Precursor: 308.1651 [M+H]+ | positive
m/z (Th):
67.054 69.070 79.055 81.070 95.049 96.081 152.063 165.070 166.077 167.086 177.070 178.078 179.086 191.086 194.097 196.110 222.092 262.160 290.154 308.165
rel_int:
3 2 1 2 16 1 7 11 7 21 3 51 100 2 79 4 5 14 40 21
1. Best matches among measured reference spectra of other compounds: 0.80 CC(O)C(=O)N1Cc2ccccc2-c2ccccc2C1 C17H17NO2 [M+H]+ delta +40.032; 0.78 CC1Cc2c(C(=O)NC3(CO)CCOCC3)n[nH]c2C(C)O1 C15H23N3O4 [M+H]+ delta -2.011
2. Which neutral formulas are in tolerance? C12H23ClFN5O (+1.0 ppm), C14H27Cl2N3 (-1.2 ppm), C20H21NO2 (+1.9 ppm), C10H22FN7OS (-4.0 ppm), C13H26FN3S2 (+8.5 ppm); 24 CHNOPSFCl formulas within 10 ppm
3. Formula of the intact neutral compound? C20H21NO2
4. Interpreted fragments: 194.097 C14H12N+, 179.086 C14H11+, 178.078 C14H10+
5. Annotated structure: O=C(N1Cc2ccccc2-c2ccccc2C1)C1(O)CCCC1
6. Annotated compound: 1-{9-azatricyclo[9.4.0.0,2,7]pentadeca-1(15),2,4,6,11,13-hexaene-9-carbonyl}cyclopentan-1-ol
7. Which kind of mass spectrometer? Bruker timsTOF Pro 2
8. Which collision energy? stepped 20/40/60 eV
9. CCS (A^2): 172.2
